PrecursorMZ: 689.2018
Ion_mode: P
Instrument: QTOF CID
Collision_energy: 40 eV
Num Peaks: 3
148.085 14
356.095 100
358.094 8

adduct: [2M+Na]+
formula: C15H16FN5OS
fragments: 148.085 C6H11N3Na+
groups: urea, benzene ring, pyrazole, thiazole, aryl fluoride
smiles: Cc1cc2sc(NC(=O)N(C)Cc3cnn(C)c3)nc2cc1F
